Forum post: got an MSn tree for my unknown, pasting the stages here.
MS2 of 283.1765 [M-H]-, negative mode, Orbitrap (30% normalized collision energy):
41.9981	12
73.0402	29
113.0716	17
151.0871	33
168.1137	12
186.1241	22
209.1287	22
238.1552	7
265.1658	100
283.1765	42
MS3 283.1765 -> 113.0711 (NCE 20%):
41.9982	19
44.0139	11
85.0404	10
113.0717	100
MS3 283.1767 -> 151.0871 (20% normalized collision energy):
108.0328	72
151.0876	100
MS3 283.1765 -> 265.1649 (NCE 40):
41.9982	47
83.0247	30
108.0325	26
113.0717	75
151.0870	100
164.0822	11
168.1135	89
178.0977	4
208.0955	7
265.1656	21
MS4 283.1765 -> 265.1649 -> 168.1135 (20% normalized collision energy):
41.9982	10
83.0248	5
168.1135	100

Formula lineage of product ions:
C13H23N4O3- -(C8H14N2O2)-> C5H9N2O-
C13H23N4O3- -(C5H12N2O2)-> C8H11N2O-
C13H23N4O3- -(H2O)-> C13H21N4O2- -(C5H7NO)-> C8H14N3O-
Q: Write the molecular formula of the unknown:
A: C13H24N4O3
Q: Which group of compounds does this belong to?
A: Carboxylic acids and derivatives / Amino acids, peptides, and analogues
Q: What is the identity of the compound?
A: Melanostatin
Q: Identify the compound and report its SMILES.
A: CC(C)CC(NC(=O)C1CCCN1)C(=O)NCC(N)=O
Q: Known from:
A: Streptomyces clavifer
